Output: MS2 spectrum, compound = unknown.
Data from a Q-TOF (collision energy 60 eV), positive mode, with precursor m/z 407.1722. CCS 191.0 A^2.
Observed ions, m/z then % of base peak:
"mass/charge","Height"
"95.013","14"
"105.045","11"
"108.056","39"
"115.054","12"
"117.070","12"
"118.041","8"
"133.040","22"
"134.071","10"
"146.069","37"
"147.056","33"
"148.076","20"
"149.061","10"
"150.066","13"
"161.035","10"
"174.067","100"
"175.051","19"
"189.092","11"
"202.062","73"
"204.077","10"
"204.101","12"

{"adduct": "[M+H]+", "neutral_mass": "406.1641", "precursor_ion": "C22H23N4O4+", "fragments": "202.062 C10H8N3O2+, 174.067 C9H8N3O+, 148.076 C9H10NO+, 147.056 C8H7N2O+, 133.040 C7H5N2O+", "formula": "C22H22N4O4", "rdbe": "14", "groups": "amide, benzene ring, pyridine, pyrrolidine, pyrazole", "smiles": "Cn1cc(-n2cc(C(=O)N3CCCC3c3cccc4c3OCCO4)ccc2=O)cn1"}
